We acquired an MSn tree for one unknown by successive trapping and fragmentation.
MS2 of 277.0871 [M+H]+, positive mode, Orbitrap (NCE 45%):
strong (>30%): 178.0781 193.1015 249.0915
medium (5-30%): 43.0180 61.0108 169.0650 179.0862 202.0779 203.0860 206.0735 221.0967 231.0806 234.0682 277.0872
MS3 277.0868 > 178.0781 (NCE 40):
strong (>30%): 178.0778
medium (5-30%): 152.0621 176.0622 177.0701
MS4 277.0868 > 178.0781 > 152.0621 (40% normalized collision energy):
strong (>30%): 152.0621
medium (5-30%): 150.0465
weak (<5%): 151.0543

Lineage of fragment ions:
C18H13O3+ -(C4H3O3)-> C14H10+ -(C2H2)-> C12H8+
{"formula": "C18H12O3", "class": "Prenol lipids / Diterpenoids", "smiles": "Cc1coc2c1C(=O)C(=O)c1c-2ccc2c(C)cccc12", "name": "Tanshinone I"}
